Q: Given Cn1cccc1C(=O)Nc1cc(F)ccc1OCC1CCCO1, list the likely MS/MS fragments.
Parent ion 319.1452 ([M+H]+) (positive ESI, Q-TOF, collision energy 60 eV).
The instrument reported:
above 30% of base peak: 80.050 / 108.045. below 5%: 78.034.
Collision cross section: 170.4
